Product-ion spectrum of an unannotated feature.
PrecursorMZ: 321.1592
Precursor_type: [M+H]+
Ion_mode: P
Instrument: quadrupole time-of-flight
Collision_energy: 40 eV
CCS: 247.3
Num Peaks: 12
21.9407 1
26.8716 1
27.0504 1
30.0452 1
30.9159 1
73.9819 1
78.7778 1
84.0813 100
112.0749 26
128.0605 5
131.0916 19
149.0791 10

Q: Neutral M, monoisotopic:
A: 320.1536
Q: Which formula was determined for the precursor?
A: C17H22FN2O3+
Q: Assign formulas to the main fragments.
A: 128.0605 C10H8+; 112.0749 C6H10NO+; 84.0813 C5H10N+
Q: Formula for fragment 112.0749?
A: C6H10NO+
Q: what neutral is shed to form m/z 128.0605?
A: C7H14FN2O3
Q: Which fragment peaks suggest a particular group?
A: 84.0813 = tetrahydropyridinium (piperidine type)
Q: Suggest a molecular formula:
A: C17H21FN2O3
Q: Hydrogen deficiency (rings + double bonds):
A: 8
Q: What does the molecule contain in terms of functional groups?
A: carboxylic acid, urea, benzene ring, piperidine, aryl fluoride
Q: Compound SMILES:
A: O=C(O)C1CCCN(C(=O)NC2CC(c3cccc(F)c3)C2)C1
